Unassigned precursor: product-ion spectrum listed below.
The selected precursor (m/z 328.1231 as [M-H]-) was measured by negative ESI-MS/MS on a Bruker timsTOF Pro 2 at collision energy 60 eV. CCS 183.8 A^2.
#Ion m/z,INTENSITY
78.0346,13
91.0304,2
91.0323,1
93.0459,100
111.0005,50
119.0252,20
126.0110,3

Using [M-H]-, the arithmetic 328.1231 + 1.0073 gives 329.1304 Da for M.
Of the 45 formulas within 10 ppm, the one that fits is C18H20ClN3O (+2.7 ppm, RDBE 10).
The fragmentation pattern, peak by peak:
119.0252 C6H3N2O-, loss of C12H16ClN
111.0005 C6H4Cl-, loss of C12H15N3O
93.0459 C5H5N2-, loss of C13H14ClNO
78.0346 C5H4N-, loss of C13H15ClN2O
Each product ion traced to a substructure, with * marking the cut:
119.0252 *C(=O)Nc1ccncc1
111.0005 *c1ccc(Cl)cc1
93.0459 *Nc1ccncc1
78.0346 *c1ccncc1
The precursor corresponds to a C18H20ClN3O species with structure O=C(Nc1ccncc1)N1CCCCCC1c1ccc(Cl)cc1.
